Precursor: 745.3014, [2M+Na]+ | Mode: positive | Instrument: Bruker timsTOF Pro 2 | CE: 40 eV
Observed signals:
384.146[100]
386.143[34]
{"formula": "C19H24ClN3O2"}
